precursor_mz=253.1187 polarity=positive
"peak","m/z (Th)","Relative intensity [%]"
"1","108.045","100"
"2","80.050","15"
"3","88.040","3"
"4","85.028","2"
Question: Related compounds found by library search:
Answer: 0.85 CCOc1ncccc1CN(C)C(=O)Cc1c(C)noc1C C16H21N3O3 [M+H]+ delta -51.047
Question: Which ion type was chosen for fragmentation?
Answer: [M+H]+
Question: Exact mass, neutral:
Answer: 252.1110
Question: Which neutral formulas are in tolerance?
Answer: C12H16N2O4 (+1.7 ppm), C10H18F2N2OS (+2.5 ppm), C10H21O5P (-4.9 ppm), C10H21FN2S2 (-6.3 ppm), C13H17FN2S (+7.0 ppm); 15 CHNOPSFCl formulas within 10 ppm
Question: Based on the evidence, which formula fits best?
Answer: C12H16N2O4
Question: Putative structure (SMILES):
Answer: Cn1cccc1C(=O)N1CCOC(CC(=O)O)C1
Question: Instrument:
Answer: Bruker timsTOF Pro 2
Question: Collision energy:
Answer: 40 eV
Question: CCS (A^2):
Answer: 150.7
